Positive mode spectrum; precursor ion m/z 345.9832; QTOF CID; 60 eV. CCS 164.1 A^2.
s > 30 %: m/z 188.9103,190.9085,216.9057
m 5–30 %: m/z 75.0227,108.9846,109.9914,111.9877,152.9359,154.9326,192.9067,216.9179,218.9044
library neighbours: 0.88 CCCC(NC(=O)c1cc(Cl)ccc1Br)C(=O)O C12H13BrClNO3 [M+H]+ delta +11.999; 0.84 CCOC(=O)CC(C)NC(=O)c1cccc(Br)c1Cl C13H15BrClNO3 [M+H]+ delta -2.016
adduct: [M+H]+
formula: C13H13BrClNO3
smiles: CC1(C(=O)O)CCN(C(=O)c2cc(Cl)ccc2Br)C1
